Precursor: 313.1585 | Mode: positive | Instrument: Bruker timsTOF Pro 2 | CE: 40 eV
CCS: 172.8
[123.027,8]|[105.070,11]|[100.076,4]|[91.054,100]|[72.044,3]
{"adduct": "[M+H]+", "candidate_formulas": "C23H20O (-0.6 ppm), C15H24N2O3S (+1.5 ppm), C16H17FN6 (+4.3 ppm); 35 CHNOPSFCl formulas within 10 ppm", "formula": "C15H24N2O3S", "fragments": "100.076 C5H10NO+, 72.044 C3H6NO+", "smiles": "C(=O)(CCNS(=O)(=O)c1ccccc1C(C)(C)C)N(C)C"}
